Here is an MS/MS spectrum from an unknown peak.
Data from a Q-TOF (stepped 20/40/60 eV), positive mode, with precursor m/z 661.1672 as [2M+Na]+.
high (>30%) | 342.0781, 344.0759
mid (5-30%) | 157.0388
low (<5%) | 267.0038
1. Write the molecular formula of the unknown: C16H15ClFN3O
2. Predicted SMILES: O=C(NCc1ccccn1)N1CCc2c(Cl)cc(F)cc2C1
